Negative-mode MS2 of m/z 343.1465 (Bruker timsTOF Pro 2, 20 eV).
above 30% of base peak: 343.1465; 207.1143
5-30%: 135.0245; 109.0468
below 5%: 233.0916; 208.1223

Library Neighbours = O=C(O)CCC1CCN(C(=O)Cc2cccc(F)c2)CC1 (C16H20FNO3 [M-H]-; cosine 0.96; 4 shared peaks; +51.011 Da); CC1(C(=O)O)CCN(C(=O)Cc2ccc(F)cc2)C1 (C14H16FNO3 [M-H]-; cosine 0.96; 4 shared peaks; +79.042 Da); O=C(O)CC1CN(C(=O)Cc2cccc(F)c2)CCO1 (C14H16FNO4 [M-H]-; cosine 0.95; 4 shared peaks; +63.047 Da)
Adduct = [M-H]-
Neutral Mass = 344.1536
Formula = C19H21FN2O3
Fragments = 233.0916 C12H13N2O3-, 207.1143 C11H15N2O2-, 109.0468 C7H6F-
Smiles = c1(F)ccc(CC(=O)NCCNC(=O)c2ccc(OC)cc2C)cc1
Name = 2-(4-fluorophenyl)-N-{2-[(4-methoxy-2-methylphenyl)formamido]ethyl}acetamide
